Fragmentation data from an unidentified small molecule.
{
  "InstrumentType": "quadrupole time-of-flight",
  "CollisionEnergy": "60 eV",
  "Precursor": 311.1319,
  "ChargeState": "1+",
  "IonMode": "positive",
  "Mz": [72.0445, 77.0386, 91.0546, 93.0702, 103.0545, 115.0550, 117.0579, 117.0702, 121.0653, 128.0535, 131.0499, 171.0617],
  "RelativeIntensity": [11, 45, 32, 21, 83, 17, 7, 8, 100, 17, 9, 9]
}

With [M+H]+ as the ion type, we get M = 311.1319 - 1.0073 = 310.1246.
Elemental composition C14H16F2N4O2 (+1.6 ppm, RDBE 8), picked from 37 formulas within 10 ppm.
Peak-by-peak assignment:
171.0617 C9H9F2O+, loss of C5H8N4O
121.0653 C8H9O+, loss of C6H8F2N4O
103.0545 C8H7+, loss of C6H10F2N4O2
93.0702 C7H9+, loss of C7H8F2N4O2
91.0546 C7H7+, loss of C7H10F2N4O2; benzyl/tropylium
77.0386 C6H5+, loss of C8H12F2N4O2; phenyl
72.0445 C3H6NO+, loss of C11H11F2N3O
Record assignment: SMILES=CC(NC(=O)CCn1cncn1)c1cccc(OC(F)F)c1; formula=C14H16F2N4O2
